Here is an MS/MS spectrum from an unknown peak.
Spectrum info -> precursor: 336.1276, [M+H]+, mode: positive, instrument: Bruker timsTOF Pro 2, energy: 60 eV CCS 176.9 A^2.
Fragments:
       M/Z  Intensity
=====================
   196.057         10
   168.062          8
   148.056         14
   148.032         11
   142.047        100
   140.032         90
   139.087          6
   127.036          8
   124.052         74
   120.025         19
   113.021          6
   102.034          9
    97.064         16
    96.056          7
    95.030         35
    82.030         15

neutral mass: 335.1194
precursor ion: C15H16F2N5O2+
fragments: 196.057 C10H8F2NO+; 168.062 C9H8F2N+; 148.056 C9H7FN+; 142.047 C7H6F2N+; 140.032 C7H4F2N+; 127.036 C7H5F2+; 113.021 C6H3F2+
formula: C15H15F2N5O2
rdbe: 10
groups: amide, lactam, benzene ring, aryl fluoride
smiles: Cn1nncc1CC(=O)NC1CCN(c2c(F)cccc2F)C1=O
